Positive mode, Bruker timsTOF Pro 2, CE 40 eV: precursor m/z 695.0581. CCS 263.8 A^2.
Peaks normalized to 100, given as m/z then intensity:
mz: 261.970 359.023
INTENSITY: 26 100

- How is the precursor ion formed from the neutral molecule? [2M+Na]+
- What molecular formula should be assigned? C15H13ClN2O3S
